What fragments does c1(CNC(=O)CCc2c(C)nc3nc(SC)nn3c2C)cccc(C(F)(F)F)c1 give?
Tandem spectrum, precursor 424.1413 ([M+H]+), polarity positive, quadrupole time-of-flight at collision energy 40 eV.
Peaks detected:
mz <- c(175.0985, 207.0708, 209.0542, 249.0810, 404.1352, 424.1420)
intensity <- c(25, 22, 8, 17, 22, 100)
CCS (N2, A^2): 185.5
